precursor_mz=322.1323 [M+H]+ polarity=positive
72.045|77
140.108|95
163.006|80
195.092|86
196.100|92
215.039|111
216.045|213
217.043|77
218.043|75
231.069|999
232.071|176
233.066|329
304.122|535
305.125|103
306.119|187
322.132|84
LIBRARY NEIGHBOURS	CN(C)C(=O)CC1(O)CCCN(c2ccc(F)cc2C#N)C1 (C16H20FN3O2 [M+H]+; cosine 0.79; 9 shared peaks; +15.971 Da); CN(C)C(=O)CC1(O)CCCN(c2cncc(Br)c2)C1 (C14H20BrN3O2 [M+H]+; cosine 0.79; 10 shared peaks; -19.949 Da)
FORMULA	C16H20ClN3O2
SMILES	c1(N2CCCC(O)(CC(=O)N(C)C)C2)ccc(Cl)cc1C#N
INSTRUMENT	Bruker timsTOF Pro 2
COLLISION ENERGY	20/40/60 eV combined
CCS	170.9
